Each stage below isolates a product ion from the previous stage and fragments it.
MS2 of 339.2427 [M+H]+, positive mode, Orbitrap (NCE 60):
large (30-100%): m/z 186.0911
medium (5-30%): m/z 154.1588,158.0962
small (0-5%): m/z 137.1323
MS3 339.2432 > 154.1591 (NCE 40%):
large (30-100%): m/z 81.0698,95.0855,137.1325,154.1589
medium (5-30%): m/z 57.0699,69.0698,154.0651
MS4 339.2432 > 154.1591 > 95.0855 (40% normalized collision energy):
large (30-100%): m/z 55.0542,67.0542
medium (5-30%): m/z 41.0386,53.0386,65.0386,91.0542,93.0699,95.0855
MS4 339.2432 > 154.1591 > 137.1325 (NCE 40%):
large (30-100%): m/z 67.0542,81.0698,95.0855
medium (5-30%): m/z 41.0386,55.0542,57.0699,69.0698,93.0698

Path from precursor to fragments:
C22H31N2O+ -(C12H11NO)-> C10H20N+ -(C3H9N)-> C7H11+
C22H31N2O+ -(C12H11NO)-> C10H20N+ -(H3N)-> C10H17+
Q: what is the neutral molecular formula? C22H30N2O
Output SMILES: Cc1[nH]c2c(C)cccc2c(=O)c1CN1CC2(C)CC1CC(C)(C)C2
